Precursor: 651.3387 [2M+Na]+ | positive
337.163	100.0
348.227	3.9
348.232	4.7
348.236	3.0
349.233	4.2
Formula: C17H22N4O2
Precursor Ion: C34H44N8NaO4+
Fragments: 337.163 C17H22N4NaO2+
Instrument: Bruker timsTOF Pro 2
Collision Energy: 20 eV
Ccs: 252.6
